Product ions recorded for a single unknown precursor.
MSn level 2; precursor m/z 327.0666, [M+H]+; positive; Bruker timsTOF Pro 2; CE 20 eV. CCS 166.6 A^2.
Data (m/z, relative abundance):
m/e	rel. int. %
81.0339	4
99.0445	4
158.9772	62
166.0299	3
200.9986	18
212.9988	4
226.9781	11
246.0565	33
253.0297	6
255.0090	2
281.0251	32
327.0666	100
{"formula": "C15H16Cl2N2O2", "smiles": "CCOC1CC(c2nc(Cc3cc(Cl)ccc3Cl)no2)C1"}
